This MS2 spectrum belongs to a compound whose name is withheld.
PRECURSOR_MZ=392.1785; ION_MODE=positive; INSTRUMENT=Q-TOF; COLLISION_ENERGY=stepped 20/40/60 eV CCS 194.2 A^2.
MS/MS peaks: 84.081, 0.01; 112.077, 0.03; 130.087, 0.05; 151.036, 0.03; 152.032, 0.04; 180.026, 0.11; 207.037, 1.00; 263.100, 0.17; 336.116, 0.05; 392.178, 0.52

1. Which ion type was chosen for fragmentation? [M+H]+
2. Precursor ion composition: C20H24F2N3O3+
3. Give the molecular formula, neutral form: C20H23F2N3O3
4. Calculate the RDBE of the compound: 10
5. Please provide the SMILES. C1CN(C(=O)c2cn(C(C)(C)C)nc2-c2ccc(F)cc2F)CCC1C(=O)O
